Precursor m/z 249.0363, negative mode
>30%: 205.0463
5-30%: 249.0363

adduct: [M-H]-
neutral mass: 250.0442
formula: C13H8F2O3
fragments: 205.0463 C12H7F2O-
class: Biphenyls and derivatives
smiles: O=C(O)c1cc(-c2ccc(F)cc2F)ccc1O
name: diflunisal
instrument: Orbitrap ID-X
collision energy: NCE 30%
